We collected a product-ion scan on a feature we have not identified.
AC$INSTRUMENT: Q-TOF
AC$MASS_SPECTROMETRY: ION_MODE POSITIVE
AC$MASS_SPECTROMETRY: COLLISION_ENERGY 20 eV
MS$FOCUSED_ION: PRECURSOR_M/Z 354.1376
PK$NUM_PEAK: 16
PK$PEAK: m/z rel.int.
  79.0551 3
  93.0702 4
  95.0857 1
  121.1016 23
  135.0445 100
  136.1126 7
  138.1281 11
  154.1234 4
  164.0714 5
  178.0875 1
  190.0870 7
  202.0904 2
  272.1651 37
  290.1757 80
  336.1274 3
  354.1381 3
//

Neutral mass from [M+H]+: 354.1376 - 1.0073 = 353.1303 Da.
The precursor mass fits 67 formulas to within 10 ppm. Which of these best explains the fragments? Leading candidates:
C16H21FN3O3P -0.4 ppm, 59%
C17H21ClFN3O2 -0.9 ppm, 70%
C17H23NO5S +1.8 ppm, 99%
C18H25ClNO2P -2.3 ppm, 70%
C15H20FN5O2S -5.2 ppm, 70%
Fragment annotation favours C17H23NO5S, with a +1.8 ppm error and RDBE of 7.
Peak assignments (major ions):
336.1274 C17H22NO4S+, loss of water (H2O)
154.1234 C9H16NO+, loss of C8H8O4S
138.1281 C9H16N+, loss of C8H8O5S
136.1126 C9H14N+, loss of C8H10O5S
135.0445 C8H7O2+, loss of C9H17NO3S
121.1016 C9H13+, loss of C8H11NO5S
93.0702 C7H9+, loss of C10H15NO5S
In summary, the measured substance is C1CC(CNS(=O)(=O)Cc2cccc(C(=O)O)c2)OC12CCCC2, of composition C17H23NO5S.
